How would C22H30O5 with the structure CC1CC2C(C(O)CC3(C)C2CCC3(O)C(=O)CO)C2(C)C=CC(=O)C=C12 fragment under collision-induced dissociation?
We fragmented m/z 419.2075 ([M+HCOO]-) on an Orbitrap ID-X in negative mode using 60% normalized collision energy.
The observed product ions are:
Mid-size peaks: [135.0812 [C9H11O-],137.0602 [C8H9O2-],159.0447 [C10H7O2-],160.0524 [C10H8O2-],186.0681 [C12H10O2-],201.0913 [C13H13O2-],281.1538 [C19H21O2-],325.1794 [C21H25O3-]]
Big peaks: [44.9978,125.0604 [C7H9O2-],294.1250 [C19H18O3-],309.1485 [C20H21O3-]]
